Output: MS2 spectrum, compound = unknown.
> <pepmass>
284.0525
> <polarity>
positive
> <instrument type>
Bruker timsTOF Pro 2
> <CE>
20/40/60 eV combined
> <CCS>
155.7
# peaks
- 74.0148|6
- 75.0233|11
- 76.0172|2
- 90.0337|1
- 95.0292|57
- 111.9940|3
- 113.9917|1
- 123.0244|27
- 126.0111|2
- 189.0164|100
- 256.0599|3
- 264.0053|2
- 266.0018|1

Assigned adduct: [M+H-NH3]+. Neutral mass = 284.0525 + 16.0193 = 300.0718 Da.
Formula: C13H11F3N2O3, -1.3 ppm, RDBE 8 (one of 55 candidates at 10 ppm).
Identify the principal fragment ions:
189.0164 C8H4F3O2+, loss of C5H5NO
123.0244 C7H4FO+, loss of C6H5F2NO2
75.0233 C6H3+, loss of C7H6F3NO3
74.0148 C6H2+, loss of C7H7F3NO3
Substructure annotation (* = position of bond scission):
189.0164 *C(=O)c1ccccc1OC(F)(F)F
75.0233 *c1ccccc1*
74.0148 *c1ccccc1*
Candidate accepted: C#CCC(NC(=O)c1ccccc1OC(F)(F)F)C(N)=O, C13H11F3N2O3.
